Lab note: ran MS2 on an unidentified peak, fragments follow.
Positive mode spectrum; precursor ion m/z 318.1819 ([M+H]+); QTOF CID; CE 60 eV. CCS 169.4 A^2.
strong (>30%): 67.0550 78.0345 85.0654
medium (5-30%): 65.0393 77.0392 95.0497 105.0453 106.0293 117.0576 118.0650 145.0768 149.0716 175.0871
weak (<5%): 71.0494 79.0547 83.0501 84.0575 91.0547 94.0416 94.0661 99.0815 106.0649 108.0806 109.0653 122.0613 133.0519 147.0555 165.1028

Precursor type [M+H]+; M(neutral) = 318.1819 - 1.0073 = 317.1746 Da.
Considering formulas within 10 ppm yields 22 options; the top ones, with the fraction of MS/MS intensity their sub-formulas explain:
C17H23N3O3 +2.2 ppm, 79%
C11H24N7O2P +5.4 ppm, 76%
C10H20FN9O2 +7.0 ppm, 73%
C12H21F2N7O -9.3 ppm, 73%
Result: C17H23N3O3 (+2.2 ppm, RDBE 8). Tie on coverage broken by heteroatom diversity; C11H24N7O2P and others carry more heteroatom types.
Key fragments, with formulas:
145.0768 C9H9N2+, loss of C8H15NO3
95.0497 C6H7O+, loss of C11H17N3O2
85.0654 C5H9O+, loss of C12H15N3O2
78.0345 C5H4N+, loss of C12H20N2O3
77.0392 C6H5+, loss of C11H19N3O3
67.0550 C5H7+, loss of C12H17N3O3
65.0393 C5H5+, loss of C12H19N3O3
Substructures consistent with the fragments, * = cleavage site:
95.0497 *CCC1(C(*)=O)CC1
85.0654 *OCCC1(*)CC1
78.0345 *c1ccccn1
67.0550 *CCC1(*)CC1
Formula C17H23N3O3 - structure COCCC1(C(=O)N2CCN(C(=O)c3ccccn3)CC2)CC1.
